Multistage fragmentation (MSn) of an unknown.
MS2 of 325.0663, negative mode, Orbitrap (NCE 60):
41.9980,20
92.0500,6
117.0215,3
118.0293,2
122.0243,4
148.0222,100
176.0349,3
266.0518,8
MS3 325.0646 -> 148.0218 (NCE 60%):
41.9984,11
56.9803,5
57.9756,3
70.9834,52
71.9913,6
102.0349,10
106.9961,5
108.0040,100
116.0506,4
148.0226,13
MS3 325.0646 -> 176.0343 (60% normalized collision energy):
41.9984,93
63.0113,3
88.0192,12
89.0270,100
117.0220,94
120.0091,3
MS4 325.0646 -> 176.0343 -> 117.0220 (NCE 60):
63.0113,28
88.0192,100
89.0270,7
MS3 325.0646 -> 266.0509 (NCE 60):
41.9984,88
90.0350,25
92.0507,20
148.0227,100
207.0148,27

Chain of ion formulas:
C17H13N2O3S- -(C9H7NO3)-> C8H6NS-
C17H13N2O3S- -(C8H7NS)-> C9H6NO3- -(C2H3O2)-> C7H3NO-
C17H13N2O3S- -(C2H3O2)-> C15H10N2OS-
Question: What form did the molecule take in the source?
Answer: [M-H]-
Question: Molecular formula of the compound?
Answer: C17H14N2O3S
Question: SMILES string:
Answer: COC(=O)c1ccc(NC(=O)c2ccc3nc(C)sc3c2)cc1
Question: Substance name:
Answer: 4-[[(2-methyl-1,3-benzothiazol-6-yl)-oxomethyl]amino]benzoic acid methyl ester
